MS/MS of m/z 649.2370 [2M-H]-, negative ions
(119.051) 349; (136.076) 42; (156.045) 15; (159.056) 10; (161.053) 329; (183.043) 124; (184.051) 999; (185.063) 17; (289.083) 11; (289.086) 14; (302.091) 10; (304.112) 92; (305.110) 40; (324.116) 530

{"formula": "C18H16FN3O2", "fragments": "324.116 C18H15FN3O2-; 184.051 C10H6N3O-; 119.051 C8H7O-", "smiles": "CC(NC(=O)c1c[nH]nc1-c1ccccc1F)c1cccc(O)c1", "instrument": "Bruker timsTOF Pro 2", "collision_energy": "60 eV", "ccs": "243.5"}
